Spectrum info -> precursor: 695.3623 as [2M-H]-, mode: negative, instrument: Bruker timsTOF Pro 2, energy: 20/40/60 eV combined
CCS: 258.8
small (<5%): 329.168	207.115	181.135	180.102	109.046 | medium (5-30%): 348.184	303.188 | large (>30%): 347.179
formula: C19H25FN2O3
smiles: O=C(CN1C(C(=O)O)CC2CCCCC21)NCCc1ccc(F)cc1
